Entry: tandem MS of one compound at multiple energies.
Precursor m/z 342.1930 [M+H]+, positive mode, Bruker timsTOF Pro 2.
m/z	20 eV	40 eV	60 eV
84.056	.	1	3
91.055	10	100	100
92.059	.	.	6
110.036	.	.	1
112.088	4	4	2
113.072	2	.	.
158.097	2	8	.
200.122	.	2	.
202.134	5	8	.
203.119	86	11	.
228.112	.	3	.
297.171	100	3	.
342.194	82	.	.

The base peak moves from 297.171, C17H21N4O+, at the lowest energy to 91.055, C7H7+, at the highest.
Fragments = 297.171 C17H21N4O+, 203.119 C12H15N2O+, 91.055 C7H7+
Formula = C18H23N5O2
Smiles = CCn1nccc1NC(=O)C1CCC(C(N)=O)N1Cc1ccccc1
